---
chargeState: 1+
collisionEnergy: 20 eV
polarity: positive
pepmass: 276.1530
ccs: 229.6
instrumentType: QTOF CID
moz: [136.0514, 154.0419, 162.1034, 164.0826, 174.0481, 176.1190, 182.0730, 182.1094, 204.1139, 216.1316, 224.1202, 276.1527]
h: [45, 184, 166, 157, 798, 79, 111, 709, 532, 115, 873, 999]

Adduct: [M+H]+
Candidate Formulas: C12H19F2N3O2 (+4.3 ppm), C15H18FN3O (+8.5 ppm), C11H21N3O5 (-8.7 ppm); 12 CHNOPSFCl formulas within 10 ppm
Formula: C12H19F2N3O2
Smiles: c1(C)[nH]nc(C(F)F)c1NC(=O)C(OC)C(C)CC
